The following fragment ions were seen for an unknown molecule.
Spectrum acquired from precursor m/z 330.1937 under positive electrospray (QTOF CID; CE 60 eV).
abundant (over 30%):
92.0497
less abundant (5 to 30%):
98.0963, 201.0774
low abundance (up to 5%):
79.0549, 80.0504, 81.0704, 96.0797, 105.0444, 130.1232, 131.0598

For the [M+H]+ case the neutral comes to 330.1937 - 1.0073 = 329.1864 Da.
Taking C17H23N5O2 from the 25 candidates at 10 ppm (+3.8 ppm error, RDBE 9).
Interpretation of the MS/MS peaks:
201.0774 C10H9N4O+, loss of C7H15NO
98.0963 C6H12N+, loss of C11H12N4O2
92.0497 C6H6N+, loss of C11H18N4O2
79.0549 C6H7+, loss of C11H17N5O2
Assign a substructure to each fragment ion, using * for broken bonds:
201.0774 *C(=O)Nc1ccnn1Cc1ccccn1
98.0963 *CC1CCN(*)CC1
92.0497 *Cc1ccccn1
With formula C17H23N5O2, the structure that explains the spectrum is C(OC)C1CCN(C(=O)Nc2ccnn2Cc2ccccn2)CC1.
